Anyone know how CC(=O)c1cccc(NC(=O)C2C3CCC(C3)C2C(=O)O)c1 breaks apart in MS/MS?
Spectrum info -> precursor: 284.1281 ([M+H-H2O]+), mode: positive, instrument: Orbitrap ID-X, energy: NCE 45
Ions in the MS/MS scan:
|m/z|Abund|Ion|
|-----|-----|-----|
|43.0177|12|C2H3O+|
|95.0851|5|C7H11+|
|112.1114|6|C7H14N+|
|148.0753|58|C9H10NO+|
|162.0549|5|C9H8NO2+|
|190.0861|100|C11H12NO2+|
|214.1230|10|C14H16NO+|
|242.1178|7|C15H16NO2+|
|284.1289|11|C17H18NO3+|
